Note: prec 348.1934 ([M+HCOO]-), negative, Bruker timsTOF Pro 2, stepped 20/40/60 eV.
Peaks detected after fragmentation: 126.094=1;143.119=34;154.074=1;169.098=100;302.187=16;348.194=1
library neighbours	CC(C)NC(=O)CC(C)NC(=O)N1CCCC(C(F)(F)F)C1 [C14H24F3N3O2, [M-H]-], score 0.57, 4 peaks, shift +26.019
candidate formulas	C17H25N3O2 (+1.7 ppm), C12H26ClN7 (+4.5 ppm), C10H22FN9O (+6.8 ppm), C15H24F3N3 (+9.8 ppm); 10 CHNOPSFCl formulas within 10 ppm
formula	C17H25N3O2
smiles	CCC(C)NC(=O)C(C)NC(=O)NC1CC1c1ccccc1
